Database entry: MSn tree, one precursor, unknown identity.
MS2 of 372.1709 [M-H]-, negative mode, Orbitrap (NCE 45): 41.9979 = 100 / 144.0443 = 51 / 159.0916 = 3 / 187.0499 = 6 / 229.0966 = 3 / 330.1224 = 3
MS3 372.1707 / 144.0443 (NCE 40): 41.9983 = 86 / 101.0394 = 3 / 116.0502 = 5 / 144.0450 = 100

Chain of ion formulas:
C23H22N3O2-, minus C14H16N2O gives C9H6NO-
From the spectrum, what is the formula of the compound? C23H23N3O2. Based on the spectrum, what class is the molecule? Isoquinolines and derivatives / Isoquinolones and derivatives. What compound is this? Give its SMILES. CC(C)n1cc(C(=O)NCCc2c[nH]c3ccccc23)c2ccccc2c1=O.
